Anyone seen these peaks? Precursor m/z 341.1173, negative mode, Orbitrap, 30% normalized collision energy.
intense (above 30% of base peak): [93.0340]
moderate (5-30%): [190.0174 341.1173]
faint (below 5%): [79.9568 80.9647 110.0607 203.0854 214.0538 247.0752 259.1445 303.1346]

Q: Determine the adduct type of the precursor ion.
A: [M-H]-
Q: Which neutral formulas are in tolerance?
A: C18H19ClN4O (-0.5 ppm), C15H22N2O5S (-1.1 ppm), C19H14N6O (+4.9 ppm); 37 CHNOPSFCl formulas within 5 ppm
Q: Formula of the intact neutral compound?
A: C15H22N2O5S
Q: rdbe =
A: 6
Q: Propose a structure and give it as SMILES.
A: C(COc1ccccc1)N(C)S(=O)(=O)N1CCC(C(=O)O)CC1
